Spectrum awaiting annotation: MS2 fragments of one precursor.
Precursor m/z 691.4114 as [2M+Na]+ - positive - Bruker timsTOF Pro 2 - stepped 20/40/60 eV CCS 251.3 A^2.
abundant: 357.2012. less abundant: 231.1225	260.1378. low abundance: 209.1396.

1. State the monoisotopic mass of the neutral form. 334.2117
2. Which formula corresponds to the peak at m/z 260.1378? C12H19N3NaO2+
3. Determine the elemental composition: C16H26N6O2
4. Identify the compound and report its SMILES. CC(C)Cc1noc(CN2CCCC(O)(Cc3nncn3C)C2)n1
